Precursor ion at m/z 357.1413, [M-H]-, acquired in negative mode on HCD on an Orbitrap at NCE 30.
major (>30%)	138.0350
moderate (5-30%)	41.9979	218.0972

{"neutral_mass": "358.1493", "diagnostic_ions": "41.9979 = cyanate", "formula": "C20H20F2N2O2", "rdbe": "11", "smiles": "O=C(NC1CCC(NC(=O)c2cccc(F)c2)CC1)c1cccc(F)c1"}
